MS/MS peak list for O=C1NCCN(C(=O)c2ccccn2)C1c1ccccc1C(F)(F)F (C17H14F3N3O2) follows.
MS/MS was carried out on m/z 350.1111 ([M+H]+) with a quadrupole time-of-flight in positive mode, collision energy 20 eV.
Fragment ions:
strong (>30%): 310.0992 [C17H13FN3O2+] 149.0715 [C8H9N2O+] 322.1157 [C16H15F3N3O+]
medium (5-30%): 350.1117 [C17H15F3N3O2+] 148.0875 106.0293 290.0927 [C17H12N3O2+] 78.0344 [C5H4N+]
weak (<5%): 266.1099 185.0715
Ion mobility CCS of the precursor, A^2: 169.8
